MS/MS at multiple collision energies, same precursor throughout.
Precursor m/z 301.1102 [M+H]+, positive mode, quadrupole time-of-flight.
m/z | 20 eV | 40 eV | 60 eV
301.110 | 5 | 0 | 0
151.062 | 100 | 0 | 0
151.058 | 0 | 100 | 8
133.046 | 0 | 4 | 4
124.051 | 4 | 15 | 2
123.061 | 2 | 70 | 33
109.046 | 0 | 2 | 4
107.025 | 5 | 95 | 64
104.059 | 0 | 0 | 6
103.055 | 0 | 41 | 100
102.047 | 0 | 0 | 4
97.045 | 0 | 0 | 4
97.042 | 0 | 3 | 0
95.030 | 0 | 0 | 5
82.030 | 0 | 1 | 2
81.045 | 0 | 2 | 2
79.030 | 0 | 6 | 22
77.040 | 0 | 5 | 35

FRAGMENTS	151.062 C6H7N4O+, 151.058 C9H8FO+, 123.061 C8H8F+
FORMULA	C15H13FN4O2
SMILES	Cc1noc2ncnc(NC3CCOc4ccc(F)cc43)c12
